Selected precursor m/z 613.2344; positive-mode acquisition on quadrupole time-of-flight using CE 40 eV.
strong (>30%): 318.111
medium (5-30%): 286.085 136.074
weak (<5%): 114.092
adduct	[2M+Na]+
neutral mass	295.1220
formula	C15H18FNO4
fragments	318.111 C15H18FNNaO4+; 286.085 C14H14FNNaO3+; 136.074 C6H11NNaO+
smiles	COCC1(C(=O)O)CCCN1C(=O)c1cc(F)ccc1C
name	1-(5-fluoro-2-methylbenzoyl)-2-(methoxymethyl)pyrrolidine-2-carboxylic acid
